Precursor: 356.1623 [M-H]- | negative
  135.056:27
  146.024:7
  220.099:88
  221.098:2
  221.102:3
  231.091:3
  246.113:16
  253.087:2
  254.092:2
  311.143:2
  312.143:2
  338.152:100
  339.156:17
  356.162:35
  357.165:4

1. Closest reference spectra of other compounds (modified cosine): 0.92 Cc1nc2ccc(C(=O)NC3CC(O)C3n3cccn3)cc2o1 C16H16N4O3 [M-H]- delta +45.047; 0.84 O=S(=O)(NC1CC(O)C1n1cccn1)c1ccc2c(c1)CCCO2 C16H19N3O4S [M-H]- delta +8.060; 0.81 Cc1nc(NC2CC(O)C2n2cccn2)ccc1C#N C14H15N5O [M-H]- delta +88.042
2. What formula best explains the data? C19H23N3O4
3. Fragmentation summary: 338.152 C19H20N3O3-; 246.113 C14H16NO3-; 220.099 C12H14NO3-; 146.024 C8H4NO2-; 135.056 C7H7N2O-
4. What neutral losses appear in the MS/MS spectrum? H2O (water) to 338.152
5. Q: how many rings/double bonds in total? 10
6. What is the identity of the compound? N-[(1S,2R,3R)-3-hydroxy-2-(1H-pyrazol-1-yl)cyclobutyl]-4-(oxan-4-yloxy)benzamide
7. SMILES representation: O=C(NC1CC(O)C1n1cccn1)c1ccc(OC2CCOCC2)cc1
8. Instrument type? Bruker timsTOF Pro 2
9. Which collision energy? 20 eV
10. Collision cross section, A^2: 195.2
